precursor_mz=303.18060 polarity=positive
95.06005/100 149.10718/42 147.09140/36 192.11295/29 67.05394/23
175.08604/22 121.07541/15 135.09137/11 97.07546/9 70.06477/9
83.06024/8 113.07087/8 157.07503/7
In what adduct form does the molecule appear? [M+H]+
What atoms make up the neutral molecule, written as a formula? C16H22N4O2
Which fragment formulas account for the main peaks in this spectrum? 192.11295 C10H14N3O+, 149.10718 C9H13N2+, 147.09140 C9H11N2+, 95.06005 C5H7N2+, 67.05394 C5H7+
Structure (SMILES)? Cc1cc(C2CCCN(C(=O)NCCc3ccco3)C2)n[nH]1
Which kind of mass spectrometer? Orbitrap ID-X
CE: NCE 60%
